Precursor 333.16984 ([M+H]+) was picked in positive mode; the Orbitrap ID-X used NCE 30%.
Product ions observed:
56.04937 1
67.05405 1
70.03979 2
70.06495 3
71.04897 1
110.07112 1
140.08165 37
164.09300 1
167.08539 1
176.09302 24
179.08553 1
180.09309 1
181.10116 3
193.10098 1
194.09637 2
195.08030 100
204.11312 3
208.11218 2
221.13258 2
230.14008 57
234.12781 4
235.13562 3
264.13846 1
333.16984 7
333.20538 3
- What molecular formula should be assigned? C20H20N4O
- SMILES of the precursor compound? Cc1ccc(-c2ccc(C(=O)N3CC(Cn4ccnn4)C3)cc2)cc1
